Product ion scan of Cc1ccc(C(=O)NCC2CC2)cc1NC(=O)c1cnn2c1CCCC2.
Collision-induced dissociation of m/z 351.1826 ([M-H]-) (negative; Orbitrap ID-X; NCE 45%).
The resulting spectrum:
  41.998; 0.072 (CNO-)
  106.066; 0.163 (C7H8N-)
  119.061; 0.213 (C7H7N2-)
  121.077; 1.000 (C7H9N2-)
  132.045; 0.159 (C8H6NO-)
  203.118; 0.314 (C12H15N2O-)
  229.097; 0.207 (C13H13N2O2-)
